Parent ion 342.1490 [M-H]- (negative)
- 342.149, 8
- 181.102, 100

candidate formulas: C18H22ClN5 (-0.3 ppm), C15H25N3O4S (-0.9 ppm), C18H21F4NO (+1.0 ppm), C13H19F2N7O2 (-1.6 ppm), C23H21NO2 (-2.8 ppm); 25 CHNOPSFCl formulas within 5 ppm
formula: C23H21NO2
smiles: CC(=O)c1cccc(NC(=O)C(C)(c2ccccc2)c2ccccc2)c1
name: N-(3-acetylphenyl)-2,2-diphenylpropanamide
instrument: Orbitrap ID-X, MSn scans merged into one pseudo-MS2
collision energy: merged NCE 20/30/40/60
